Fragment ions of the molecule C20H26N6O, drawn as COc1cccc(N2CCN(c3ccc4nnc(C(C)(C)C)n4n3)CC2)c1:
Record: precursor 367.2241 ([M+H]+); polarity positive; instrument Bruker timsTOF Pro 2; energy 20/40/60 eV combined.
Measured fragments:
intense, over 30%: 367.225 [C20H27N6O+]. moderate, 5 to 30%: 121.051 [C5H5N4+], 136.076 [C8H10NO+], 150.092 [C9H12NO+], 162.087, 177.114 [C9H13N4+], 191.118 [C11H15N2O+]. faint, up to 5%: 134.061 [C8H8NO+].
Collision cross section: 197.7
